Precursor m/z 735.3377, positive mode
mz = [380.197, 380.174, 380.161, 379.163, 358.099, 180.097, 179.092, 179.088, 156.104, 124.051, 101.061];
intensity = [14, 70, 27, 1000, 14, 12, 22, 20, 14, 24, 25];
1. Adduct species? [2M+Na]+
2. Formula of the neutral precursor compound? C20H24N2O4
3. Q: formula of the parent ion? C40H48N4NaO8+
4. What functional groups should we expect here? ester; amide; methoxy; tertiary amine; benzene ring; piperidine; furan
5. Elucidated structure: COC(=O)C1CCN(CC(=O)N(Cc2ccco2)c2ccccc2)CC1
6. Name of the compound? methyl 1-({[(furan-2-yl)methyl](phenyl)carbamoyl}methyl)piperidine-4-carboxylate
7. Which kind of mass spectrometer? Bruker timsTOF Pro 2
8. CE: 60 eV
9. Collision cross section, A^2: 271.0
